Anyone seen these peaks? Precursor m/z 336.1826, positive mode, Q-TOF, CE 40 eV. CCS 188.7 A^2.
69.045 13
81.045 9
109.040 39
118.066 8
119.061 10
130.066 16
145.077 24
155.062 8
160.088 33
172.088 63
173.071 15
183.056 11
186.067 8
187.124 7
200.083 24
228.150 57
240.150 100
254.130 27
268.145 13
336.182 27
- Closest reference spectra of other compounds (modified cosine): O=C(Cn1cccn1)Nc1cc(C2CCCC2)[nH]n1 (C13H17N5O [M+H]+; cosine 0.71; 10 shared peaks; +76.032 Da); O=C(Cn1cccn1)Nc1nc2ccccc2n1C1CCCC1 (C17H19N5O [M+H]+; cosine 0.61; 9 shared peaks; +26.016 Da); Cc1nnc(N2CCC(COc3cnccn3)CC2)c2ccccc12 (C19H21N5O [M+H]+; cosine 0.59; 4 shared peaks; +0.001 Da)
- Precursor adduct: [M+H]+
- Molecular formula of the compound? C19H21N5O
- Fragmentation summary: 240.150 C15H18N3+; 228.150 C14H18N3+; 172.088 C10H10N3+
- Count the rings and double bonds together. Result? 12
- Can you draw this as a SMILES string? O=C(Cn1ccnc1)Nc1cc(C2CCCC2)nn1-c1ccccc1
